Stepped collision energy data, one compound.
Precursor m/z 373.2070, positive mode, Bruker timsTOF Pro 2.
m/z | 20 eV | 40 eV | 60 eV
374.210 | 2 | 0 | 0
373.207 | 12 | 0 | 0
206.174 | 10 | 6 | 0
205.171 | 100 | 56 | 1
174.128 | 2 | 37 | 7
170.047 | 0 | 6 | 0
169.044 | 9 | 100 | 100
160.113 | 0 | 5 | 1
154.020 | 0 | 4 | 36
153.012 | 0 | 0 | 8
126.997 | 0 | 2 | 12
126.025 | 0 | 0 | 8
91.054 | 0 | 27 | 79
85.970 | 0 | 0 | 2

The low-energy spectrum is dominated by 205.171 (C13H21N2+), the high-energy spectrum by 169.044 (C7H9N2OS+).
Ionization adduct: [M+H]+. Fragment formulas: 205.171 C13H21N2+, 174.128 C12H16N+, 169.044 C7H9N2OS+, 154.020 C6H6N2OS+, 126.997 C4H3N2OS+, 91.054 C7H7+. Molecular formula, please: C20H28N4OS. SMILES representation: CC(C)c1cnc(NC(=O)N(C)CC2CCN(Cc3ccccc3)C2)s1.
